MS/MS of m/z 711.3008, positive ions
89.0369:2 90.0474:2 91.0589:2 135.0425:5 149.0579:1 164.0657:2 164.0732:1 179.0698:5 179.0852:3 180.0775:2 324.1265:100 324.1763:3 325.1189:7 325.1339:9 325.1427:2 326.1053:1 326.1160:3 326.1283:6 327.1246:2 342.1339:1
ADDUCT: [2M+H]+
NEUTRAL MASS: 355.1453
FORMULA: C17H25NO5S
PRECURSOR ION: C34H51N2O10S2+
GROUPS: ester; methoxy; sulfonamide; benzene ring
SMILES: c1cc(CNS(=O)(=O)CC2CCCCC2)cc(C(=O)OC)c1OC
INSTRUMENT: Bruker timsTOF Pro 2
COLLISION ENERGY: 60 eV
CCS: 255.8
